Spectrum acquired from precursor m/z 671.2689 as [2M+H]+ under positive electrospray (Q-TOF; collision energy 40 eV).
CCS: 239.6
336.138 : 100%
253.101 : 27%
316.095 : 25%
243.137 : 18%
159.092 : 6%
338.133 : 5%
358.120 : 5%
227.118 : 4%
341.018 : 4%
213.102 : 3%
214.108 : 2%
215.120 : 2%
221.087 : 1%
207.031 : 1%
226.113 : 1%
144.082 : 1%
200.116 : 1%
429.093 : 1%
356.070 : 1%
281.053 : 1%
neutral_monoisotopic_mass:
335.1304
Formula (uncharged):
C16H21N3O3S
Parent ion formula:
C32H43N6O6S2+
2D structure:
CCS(=O)(=O)N1CCc2c(cccc2NCc2cc(C)on2)C1
